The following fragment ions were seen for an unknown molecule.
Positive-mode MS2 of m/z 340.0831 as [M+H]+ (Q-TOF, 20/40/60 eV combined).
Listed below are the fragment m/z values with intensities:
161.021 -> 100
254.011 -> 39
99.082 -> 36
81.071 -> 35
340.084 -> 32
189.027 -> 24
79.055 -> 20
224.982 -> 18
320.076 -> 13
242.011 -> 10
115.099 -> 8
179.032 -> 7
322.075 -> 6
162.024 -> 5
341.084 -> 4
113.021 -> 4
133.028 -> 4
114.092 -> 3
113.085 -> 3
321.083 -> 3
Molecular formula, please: C13H16F3NO4S. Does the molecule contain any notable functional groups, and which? phenol, sulfonamide, benzene ring, trifluoromethyl. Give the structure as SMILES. O=S(=O)(NCC1CCCOC1)c1cc(O)cc(C(F)(F)F)c1.
